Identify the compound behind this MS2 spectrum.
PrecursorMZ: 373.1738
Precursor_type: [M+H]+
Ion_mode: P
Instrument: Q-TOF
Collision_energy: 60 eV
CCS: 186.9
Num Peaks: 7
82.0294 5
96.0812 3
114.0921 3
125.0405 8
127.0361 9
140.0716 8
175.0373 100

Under [M+H]+, neutral M equals 373.1738 - 1.0073 = 372.1665 Da.
The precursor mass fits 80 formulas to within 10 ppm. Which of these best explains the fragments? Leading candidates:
C18H23F3N2O3 +1.2 ppm, 100%
C13H21FN8O4 -1.2 ppm, 100%
C16H20N8O3 +1.8 ppm, 100%
C15H24F4N2O4 -1.9 ppm, 100%
C16H28N4O2S2 +3.1 ppm, 100%
Both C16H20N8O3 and C18H23F3N2O3 rationalize the MS/MS pattern to the same extent, and the correct formula is C18H23F3N2O3 (+1.2 ppm, RDBE 7).
Identify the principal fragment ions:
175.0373 C8H6F3O+, loss of C10H18N2O2
114.0921 C6H12NO+, loss of C12H12F3NO2
Fragment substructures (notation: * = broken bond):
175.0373 *Cc1ccc(O*)cc1C(F)(F)F
114.0921 *N1CC2CCC(C1)O2
Confirmed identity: N-{[4-(propan-2-yloxy)-2-(trifluoromethyl)phenyl]methyl}-8-oxa-3-azabicyclo[3.2.1]octane-3-carboxamide, C18H23F3N2O3, CC(C)Oc1ccc(CNC(=O)N2CC3CCC(C2)O3)c(C(F)(F)F)c1
